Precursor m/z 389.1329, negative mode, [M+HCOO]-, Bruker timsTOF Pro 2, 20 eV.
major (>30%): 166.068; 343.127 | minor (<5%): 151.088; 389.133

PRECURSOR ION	C17H20F3N2O5-
FRAGMENTS	343.127 C16H18F3N2O3-, 166.068 C9H9FNO-
FORMULA	C16H19F3N2O3
SMILES	O=C(NC1CCC(OC(F)F)C1)N1CCOc2cc(F)ccc2C1
